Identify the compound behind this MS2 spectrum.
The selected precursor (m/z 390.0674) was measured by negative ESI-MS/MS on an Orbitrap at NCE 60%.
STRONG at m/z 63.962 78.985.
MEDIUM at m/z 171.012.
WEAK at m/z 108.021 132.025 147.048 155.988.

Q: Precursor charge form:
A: [M-H]-
Q: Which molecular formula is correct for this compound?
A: C15H21NO7S2
Q: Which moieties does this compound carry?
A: carboxylic acid, sulfone, methoxy, sulfonamide, benzene ring
Q: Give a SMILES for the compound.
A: c1(OC)ccc(S(=O)(=O)N2CCCC(S(C)(=O)=O)CC2)cc1C(=O)O
